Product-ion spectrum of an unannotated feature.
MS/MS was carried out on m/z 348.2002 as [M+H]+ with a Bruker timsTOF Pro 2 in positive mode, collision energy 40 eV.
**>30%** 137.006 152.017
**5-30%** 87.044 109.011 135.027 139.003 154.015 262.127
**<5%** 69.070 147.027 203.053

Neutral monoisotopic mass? 347.1919
What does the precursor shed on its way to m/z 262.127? C5H10O
What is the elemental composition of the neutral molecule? C20H29NO2S
Double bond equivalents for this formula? 7
Top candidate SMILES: O=C(NC1CCCCCCC1)c1ccccc1SCC1CCCO1
